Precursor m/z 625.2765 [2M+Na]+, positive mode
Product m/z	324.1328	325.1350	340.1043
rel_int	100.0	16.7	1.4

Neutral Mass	301.1426
Formula	C16H19N3O3
Instrument	Bruker timsTOF Pro 2
Collision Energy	20/40/60 eV combined
Ccs	238.2
